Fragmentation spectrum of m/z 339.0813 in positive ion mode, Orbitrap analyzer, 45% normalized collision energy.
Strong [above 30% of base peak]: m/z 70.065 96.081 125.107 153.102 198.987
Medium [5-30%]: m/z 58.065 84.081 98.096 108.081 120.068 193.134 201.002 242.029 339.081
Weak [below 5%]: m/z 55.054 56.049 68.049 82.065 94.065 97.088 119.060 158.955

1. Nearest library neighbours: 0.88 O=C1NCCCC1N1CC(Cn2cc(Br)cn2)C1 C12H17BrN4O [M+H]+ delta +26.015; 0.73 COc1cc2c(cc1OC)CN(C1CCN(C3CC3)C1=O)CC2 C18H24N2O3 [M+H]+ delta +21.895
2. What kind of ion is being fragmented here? [M+H]+
3. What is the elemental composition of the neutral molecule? C14H19BrN4O
4. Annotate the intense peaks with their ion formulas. 198.987 C7H8BrN2+; 125.107 C7H13N2+; 96.081 C6H10N+
5. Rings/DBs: 7
6. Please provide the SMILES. C1(N2CCC(N3CC(Cn4cc(Br)cn4)C3)C2=O)CC1
